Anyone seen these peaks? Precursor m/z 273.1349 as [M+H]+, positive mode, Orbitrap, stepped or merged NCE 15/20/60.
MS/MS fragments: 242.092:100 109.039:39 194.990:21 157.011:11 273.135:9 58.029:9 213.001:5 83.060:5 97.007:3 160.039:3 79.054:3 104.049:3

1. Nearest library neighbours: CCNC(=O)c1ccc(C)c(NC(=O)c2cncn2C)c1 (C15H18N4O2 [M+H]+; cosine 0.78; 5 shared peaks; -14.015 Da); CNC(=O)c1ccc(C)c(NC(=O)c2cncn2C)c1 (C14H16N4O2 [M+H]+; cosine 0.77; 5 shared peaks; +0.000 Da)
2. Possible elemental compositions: C14H16N4O2 (+1.1 ppm), C9H19F3N4S (-2.3 ppm), C9H17ClN8 (+4.2 ppm); 10 CHNOPSFCl formulas within 5 ppm
3. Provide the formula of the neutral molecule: C14H16N4O2
4. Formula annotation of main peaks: 242.092 C13H12N3O2+, 109.039 C5H5N2O+, 58.029 C2H4NO+
5. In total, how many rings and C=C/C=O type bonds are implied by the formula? 9
6. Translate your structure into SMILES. c1cc(C(=O)NC)cc(NC(=O)c2ccnn2C)c1C
